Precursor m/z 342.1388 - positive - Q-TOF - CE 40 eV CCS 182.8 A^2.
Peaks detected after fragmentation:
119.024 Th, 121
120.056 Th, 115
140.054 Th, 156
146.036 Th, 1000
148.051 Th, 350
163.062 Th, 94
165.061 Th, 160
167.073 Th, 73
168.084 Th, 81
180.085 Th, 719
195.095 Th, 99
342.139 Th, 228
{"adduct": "[M+H]+", "neutral_mass": "341.1310", "precursor_ion": "C17H20N5OS+", "fragments": "180.085 C10H14NS+; 148.051 C7H6N3O+; 146.036 C7H4N3O+", "formula": "C17H19N5OS", "rdbe": "11", "groups": "amide, pyridine, piperidine, thiazole", "smiles": "Cc1nc(C2CCCN(C(=O)c3ccc4nncn4c3)C2)sc1C", "name": "3-(4,5-dimethyl-1,3-thiazol-2-yl)-1-{[1,2,4]triazolo[4,3-a]pyridine-6-carbonyl}piperidine"}
